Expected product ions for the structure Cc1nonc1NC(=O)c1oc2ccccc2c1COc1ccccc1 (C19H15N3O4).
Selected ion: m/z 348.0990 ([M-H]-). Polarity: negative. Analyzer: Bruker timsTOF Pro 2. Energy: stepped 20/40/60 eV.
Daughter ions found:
93.035 100.0 C6H5O-, 130.043 5.2, 142.030 2.5 C9H4NO-, 142.043 3.9, 184.040 2.1,
209.060 3.0, 214.039 28.8, 226.062 3.6 C12H8N3O2-, 235.076 13.1 C16H11O2-, 237.056 4.2,
247.064 2.6 C16H9NO2-, 254.057 21.4 C13H8N3O3-, 291.078 6.6, 307.072 33.4, 348.099 32.4 C19H14N3O4-
CCS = 182.3
